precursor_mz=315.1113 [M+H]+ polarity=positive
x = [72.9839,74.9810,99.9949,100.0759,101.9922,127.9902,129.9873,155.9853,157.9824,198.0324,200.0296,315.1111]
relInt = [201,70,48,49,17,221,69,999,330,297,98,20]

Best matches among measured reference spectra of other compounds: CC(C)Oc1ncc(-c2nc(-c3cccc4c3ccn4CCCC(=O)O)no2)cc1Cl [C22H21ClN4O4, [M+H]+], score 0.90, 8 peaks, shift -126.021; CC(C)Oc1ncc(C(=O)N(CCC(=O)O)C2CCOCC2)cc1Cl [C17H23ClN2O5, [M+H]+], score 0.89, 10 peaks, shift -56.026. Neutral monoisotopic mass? 314.1033. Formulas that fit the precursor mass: C11H22O8S (+1.5 ppm), C10H20F2N4OS2 (-2.0 ppm), C14H19ClN2O4 (+2.2 ppm), C11H16FN6O2P (-5.1 ppm), C8H20ClN6O3P (+5.5 ppm); 53 CHNOPSFCl formulas within 10 ppm. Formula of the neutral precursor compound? C14H19ClN2O4. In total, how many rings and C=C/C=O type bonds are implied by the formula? 6. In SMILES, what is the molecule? COC(=O)CCCNC(=O)c1cnc(OC(C)C)c(Cl)c1. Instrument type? Bruker timsTOF Pro 2. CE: stepped 20/40/60 eV. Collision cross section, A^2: 177.7.
